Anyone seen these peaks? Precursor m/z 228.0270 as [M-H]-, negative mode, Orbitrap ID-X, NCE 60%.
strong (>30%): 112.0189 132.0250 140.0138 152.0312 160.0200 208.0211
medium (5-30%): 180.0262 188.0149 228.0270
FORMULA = C10H6F3NO2
GROUPS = aniline nitrogen; benzene ring; trifluoromethyl
SMILES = Nc1ccc2c(C(F)(F)F)cc(=O)oc2c1
